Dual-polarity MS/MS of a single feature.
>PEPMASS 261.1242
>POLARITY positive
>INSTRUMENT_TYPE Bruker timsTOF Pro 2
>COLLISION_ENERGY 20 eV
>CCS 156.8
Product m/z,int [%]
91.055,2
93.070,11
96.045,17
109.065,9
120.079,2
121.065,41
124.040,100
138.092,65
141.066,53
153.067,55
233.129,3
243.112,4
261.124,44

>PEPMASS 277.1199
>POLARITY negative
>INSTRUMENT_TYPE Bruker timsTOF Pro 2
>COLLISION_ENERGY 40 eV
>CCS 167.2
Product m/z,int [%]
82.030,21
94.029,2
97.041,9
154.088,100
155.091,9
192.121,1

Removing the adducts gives 278.1275 from 261.1242 as [M+H-H2O]+; 278.1272 from 277.1199 as [M-H]-.
formula	C14H18N2O4
fragments	from the [M-H]- precursor, 154.088 C8H12NO2-, 97.041 C4H5N2O-, 82.030 C4H4NO-
smiles	Cc1cc(CC(=O)N2CCC3(CC2)CC3C(=O)O)no1
